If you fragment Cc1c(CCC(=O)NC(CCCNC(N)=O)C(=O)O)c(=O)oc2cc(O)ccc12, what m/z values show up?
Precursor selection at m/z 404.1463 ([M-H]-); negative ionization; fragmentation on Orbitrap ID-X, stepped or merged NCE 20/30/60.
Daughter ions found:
- > 30 %: 116.0495 / 131.0815 / 187.0385 / 203.0809 / 229.0487 / 361.1380
- 5–30 %: 74.0239 / 135.0440 / 175.0386 / 181.0968 / 188.0466 / 344.1118 / 404.1436
